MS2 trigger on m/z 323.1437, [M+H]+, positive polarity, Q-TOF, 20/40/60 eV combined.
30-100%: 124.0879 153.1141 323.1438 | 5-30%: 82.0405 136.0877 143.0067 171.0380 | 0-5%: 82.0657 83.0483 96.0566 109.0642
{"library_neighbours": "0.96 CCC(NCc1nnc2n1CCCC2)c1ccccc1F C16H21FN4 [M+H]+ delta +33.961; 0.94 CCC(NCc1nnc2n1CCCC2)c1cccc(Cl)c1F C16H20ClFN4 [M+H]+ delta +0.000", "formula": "C16H20ClFN4", "precursor_ion": "C16H21ClFN4+", "fragments": "153.1141 C7H13N4+; 136.0877 C7H10N3+; 124.0879 C6H10N3+", "smiles": "n1nc(CNC(C)(C)c2cccc(Cl)c2F)n2c1CCCC2"}
